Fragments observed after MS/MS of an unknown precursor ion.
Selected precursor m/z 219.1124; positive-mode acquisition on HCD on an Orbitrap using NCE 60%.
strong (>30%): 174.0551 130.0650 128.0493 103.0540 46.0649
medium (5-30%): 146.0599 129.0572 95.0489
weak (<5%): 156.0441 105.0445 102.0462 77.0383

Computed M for [M+H]+: 219.1124 - 1.0073 = 218.1051
The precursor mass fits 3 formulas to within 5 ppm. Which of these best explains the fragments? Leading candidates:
C12H14N2O2 -1.9 ppm, 99%
C7H15ClN6 +2.1 ppm, 20%
C7H14F4N2O +4.1 ppm, 18%
m/z 130.0650 fits C9H8N+ from C12H14N2O2 but has no sub-formula in C7H15ClN6.
C12H14N2O2 accounts for the largest share of fragment intensity and is selected (-1.9 ppm, RDBE 7).
Interpretation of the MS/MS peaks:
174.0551 C10H8NO2+, loss of dimethylamine or ethylamine (C2H7N)
146.0599 C9H8NO+, loss of C3H7NO
130.0650 C9H8N+, loss of C3H7NO2; indolylmethyl (quinolinium)
129.0572 C9H7N+, loss of C3H8NO2
128.0493 C9H6N+, loss of C3H9NO2
77.0383 C6H5+, loss of C6H10N2O2; phenyl
46.0649 C2H8N+, loss of C10H7NO2
Hence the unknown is CN(C)Cc1c[nH]c2ccc(C(=O)O)cc12, corresponding to C12H14N2O2.
To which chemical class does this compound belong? Indoles and derivatives
